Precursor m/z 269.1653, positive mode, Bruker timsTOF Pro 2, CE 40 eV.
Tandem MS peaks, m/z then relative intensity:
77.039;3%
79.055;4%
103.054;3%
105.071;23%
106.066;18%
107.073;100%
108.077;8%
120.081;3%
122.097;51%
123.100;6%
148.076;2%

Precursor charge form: [M+H-2H2O]+
What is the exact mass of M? 304.1787
Assign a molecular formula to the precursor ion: C17H21N2O+
Interpreted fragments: 122.097 C8H12N+; 107.073 C7H9N+; 106.066 C7H8N+; 105.071 C8H9+; 79.055 C6H7+
m/z 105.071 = C8H9+
Proposed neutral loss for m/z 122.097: C9H9NO
Any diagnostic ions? 77.039 = phenyl
Based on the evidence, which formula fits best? C17H24N2O3
RDB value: 7
Detected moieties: ester, methoxy, secondary amine, tertiary amine, benzene ring, piperidine
Give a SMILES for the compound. COC(=O)CN1CCC(NC2CCOc3ccccc32)CC1
